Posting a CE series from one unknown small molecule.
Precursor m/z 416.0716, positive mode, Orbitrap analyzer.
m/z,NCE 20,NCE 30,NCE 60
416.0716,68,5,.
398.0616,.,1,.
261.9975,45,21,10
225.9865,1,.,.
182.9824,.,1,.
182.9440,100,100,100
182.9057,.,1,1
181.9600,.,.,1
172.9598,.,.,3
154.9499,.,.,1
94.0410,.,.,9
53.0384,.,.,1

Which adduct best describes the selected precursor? [M+H]+. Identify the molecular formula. C18H18BrN5O2. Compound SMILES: CCCc1cc(=O)nc(-n2nc(C)cc2NC(=O)c2ccccc2Br)[nH]1.
